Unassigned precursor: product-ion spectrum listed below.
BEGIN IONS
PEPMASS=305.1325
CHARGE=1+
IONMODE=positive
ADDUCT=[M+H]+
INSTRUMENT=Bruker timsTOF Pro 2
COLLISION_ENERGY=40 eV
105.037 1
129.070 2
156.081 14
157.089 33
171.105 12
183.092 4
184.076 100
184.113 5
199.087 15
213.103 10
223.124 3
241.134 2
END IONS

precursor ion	C16H21N2O2S+
formula	C16H20N2O2S
smiles	Cc1cc(C(=O)NCCCS(C)=O)c2nccc(C)c2c1
